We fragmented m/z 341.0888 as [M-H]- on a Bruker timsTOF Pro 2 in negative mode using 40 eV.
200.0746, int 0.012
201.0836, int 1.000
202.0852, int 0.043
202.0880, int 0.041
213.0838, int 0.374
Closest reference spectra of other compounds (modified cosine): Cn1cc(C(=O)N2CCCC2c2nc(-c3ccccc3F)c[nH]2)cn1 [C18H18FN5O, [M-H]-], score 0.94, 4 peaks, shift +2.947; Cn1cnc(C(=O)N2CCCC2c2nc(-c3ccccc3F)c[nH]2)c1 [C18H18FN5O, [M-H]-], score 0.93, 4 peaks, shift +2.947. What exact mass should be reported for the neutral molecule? 342.0951. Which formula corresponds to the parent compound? C17H15FN4OS. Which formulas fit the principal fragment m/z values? 213.0838 C13H10FN2-; 201.0836 C12H10FN2-. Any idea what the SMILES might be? C1CC(c2nc(-c3ccccc3F)c[nH]2)N(C(=O)c2cscn2)C1.
